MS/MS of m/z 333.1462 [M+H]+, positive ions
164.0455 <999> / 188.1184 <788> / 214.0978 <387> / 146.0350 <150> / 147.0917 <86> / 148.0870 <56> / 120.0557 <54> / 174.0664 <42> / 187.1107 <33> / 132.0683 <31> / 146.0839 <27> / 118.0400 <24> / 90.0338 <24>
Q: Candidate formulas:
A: C18H16N6O (+1.1 ppm), C11H26Cl2N4O3 (+2.2 ppm), C12H23F3N2O3S (+2.3 ppm); 31 CHNOPSFCl formulas within 5 ppm
Q: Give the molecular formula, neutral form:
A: C18H16N6O
Q: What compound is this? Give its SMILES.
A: Cc1cc(C)n(-c2ccc(NC(=O)c3[nH]nc4ncccc34)cc2)n1
Q: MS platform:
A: Orbitrap ID-X
Q: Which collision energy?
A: NCE 45
